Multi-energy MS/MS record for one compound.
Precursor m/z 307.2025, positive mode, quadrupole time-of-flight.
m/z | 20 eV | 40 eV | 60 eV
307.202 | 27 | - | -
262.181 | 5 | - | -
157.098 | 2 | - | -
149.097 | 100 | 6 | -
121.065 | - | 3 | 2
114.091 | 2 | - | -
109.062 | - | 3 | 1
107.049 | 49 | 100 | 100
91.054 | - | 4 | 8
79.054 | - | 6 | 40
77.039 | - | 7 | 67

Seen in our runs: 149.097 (C10H13O+) tops the low-energy scan, 107.049 (C7H7O+) tops the high-energy scan.
{"adduct": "[M+H]+", "fragments": "149.097 C10H13O+; 107.049 C7H7O+; 79.054 C6H7+; 77.039 C6H5+", "formula": "C17H26N2O3", "smiles": "COCC1(C(N)=O)CCCN1Cc1ccccc1OC(C)C"}
